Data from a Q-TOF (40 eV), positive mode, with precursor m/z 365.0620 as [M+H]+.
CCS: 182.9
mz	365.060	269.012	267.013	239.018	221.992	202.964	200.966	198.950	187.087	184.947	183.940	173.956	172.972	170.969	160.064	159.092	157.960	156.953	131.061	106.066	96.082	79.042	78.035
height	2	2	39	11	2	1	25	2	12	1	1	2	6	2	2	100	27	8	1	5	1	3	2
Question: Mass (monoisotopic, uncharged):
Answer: 364.0535
Question: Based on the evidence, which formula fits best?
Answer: C15H17BrN4O2
Question: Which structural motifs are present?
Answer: amide; pyridine; aryl bromide
Question: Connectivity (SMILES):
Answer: CCc1nc(C2(NC(=O)c3ccncc3Br)CCCC2)no1
